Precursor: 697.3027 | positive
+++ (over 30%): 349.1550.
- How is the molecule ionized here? [2M+H]+
- What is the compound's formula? C21H20N2O3
- How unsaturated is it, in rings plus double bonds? 13
- Instrument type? Bruker timsTOF Pro 2
- CE: 20 eV
- CCS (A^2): 252.3
